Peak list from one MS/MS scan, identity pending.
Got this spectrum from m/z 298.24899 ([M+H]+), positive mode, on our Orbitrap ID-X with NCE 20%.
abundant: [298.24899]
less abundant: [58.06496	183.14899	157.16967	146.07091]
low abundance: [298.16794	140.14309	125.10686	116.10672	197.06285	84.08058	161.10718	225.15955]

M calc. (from [M+H]+): 298.24899 - 1.0073 = 297.2417 Da
Searching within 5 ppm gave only C16H31N3O2 (+0.3 ppm, RDBE 3), so the assignment is unambiguous.
Given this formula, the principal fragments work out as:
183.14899 C10H19N2O+, loss of C6H13NO
157.16967 C9H21N2+, loss of C7H11NO2
140.14309 C9H18N+, loss of C7H14N2O2
125.10686 C7H13N2+, loss of C9H19NO2
116.10672 C6H14NO+, loss of C10H18N2O
58.06496 C3H8N+, loss of C13H24N2O2
These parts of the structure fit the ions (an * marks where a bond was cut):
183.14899 *C(=O)NC1CC(C)(C)NC(C)(C)C1
157.16967 *NC1CC(C)(C)NC(C)(C)C1
140.14309 *C1CC(C)(C)NC(C)(C)C1
116.10672 *NC1(C)CCCOC1
Result: 1-(3-methyloxan-3-yl)-3-(2,2,6,6-tetramethylpiperidin-4-yl)urea | C16H31N3O2 | CC1(C)CC(NC(=O)NC2(C)CCCOC2)CC(C)(C)N1
